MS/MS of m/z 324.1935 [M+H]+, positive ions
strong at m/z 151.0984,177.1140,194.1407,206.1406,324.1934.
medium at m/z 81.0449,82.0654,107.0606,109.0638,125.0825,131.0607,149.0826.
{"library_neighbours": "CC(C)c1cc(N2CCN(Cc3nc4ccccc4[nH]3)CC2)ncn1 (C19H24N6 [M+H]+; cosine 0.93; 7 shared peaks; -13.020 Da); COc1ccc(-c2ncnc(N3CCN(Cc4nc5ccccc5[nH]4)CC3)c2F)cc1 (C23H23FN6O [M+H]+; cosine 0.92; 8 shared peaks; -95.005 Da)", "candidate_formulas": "C17H21N7 (+1.2 ppm), C9H22F5N7 (+1.7 ppm), C9H25N9O2S (+3.2 ppm); 23 CHNOPSFCl formulas within 10 ppm", "formula": "C17H21N7", "smiles": "CNc1cc(N2CCN(Cc3nc4ccccc4[nH]3)CC2)ncn1", "instrument": "Bruker timsTOF Pro 2", "collision_energy": "stepped 20/40/60 eV", "ccs": "176.4"}
